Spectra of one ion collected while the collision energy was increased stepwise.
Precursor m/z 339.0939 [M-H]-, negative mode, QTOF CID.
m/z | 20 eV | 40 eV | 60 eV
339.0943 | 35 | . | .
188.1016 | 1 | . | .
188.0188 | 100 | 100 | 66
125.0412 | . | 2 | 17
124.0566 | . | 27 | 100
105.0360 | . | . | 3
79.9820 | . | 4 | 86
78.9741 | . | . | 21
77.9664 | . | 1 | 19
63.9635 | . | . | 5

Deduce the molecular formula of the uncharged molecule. C14H17FN4O3S
Suggested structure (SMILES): Cc1ccc(F)cc1S(=O)(=O)NCc1nnc(C2CCOC2)[nH]1
